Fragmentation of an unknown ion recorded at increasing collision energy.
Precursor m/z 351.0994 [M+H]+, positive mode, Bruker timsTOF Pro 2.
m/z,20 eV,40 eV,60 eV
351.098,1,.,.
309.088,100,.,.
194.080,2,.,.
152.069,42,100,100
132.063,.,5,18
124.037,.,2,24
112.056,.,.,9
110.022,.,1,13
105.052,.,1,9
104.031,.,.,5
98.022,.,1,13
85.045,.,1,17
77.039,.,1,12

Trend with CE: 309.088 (C12H16F3N2O2S+) dominant early, 152.069 (C6H9F3N+) dominant late.
Formula	C14H17F3N2O3S
Smiles	O=S(=O)(NC1CCC(C(F)(F)F)N(C(C)=O)C1)c1ccccc1
Name	N-[1-acetyl-6-(trifluoromethyl)piperidin-3-yl]benzenesulfonamide
